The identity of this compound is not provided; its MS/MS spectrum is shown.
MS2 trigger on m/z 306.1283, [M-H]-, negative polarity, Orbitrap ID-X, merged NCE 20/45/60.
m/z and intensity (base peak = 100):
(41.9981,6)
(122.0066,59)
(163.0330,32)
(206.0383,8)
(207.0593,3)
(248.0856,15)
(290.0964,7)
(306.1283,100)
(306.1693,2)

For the [M-H]- case the neutral comes to 306.1283 + 1.0073 = 307.1356 Da.
At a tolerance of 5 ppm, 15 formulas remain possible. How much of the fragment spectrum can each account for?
C15H21N3O2S +0.4 ppm, 100%
C14H23ClFNO3 +1.7 ppm, 55%
C10H22ClN7S +3.2 ppm, 59%
Peak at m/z 41.9981: consistent with CNO- from C15H21N3O2S, impossible for C10H22ClN7S.
Scoring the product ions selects C15H21N3O2S (mass error +0.4 ppm, RDBE 7).
Formulas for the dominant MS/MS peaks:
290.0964 C14H16N3O2S-, loss of CH4
248.0856 C12H14N3OS-, loss of C3H6O
206.0383 C9H8N3OS-, loss of C6H12O
163.0330 C8H7N2S-, loss of C7H13NO2
41.9981 CNO-, loss of C14H20N2OS; cyanate
For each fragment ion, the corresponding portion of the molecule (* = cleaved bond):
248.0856 *C(C)(C)NC(=O)c1cc(-c2csc(C)n2)c[nH]1
206.0383 *NC(=O)c1cc(-c2csc(C)n2)c[nH]1
163.0330 *c1cc(-c2csc(C)n2)c[nH]1
The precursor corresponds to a C15H21N3O2S species with structure Cc1nc(-c2c[nH]c(C(=O)NC(C)(C)C(C)(C)O)c2)cs1.
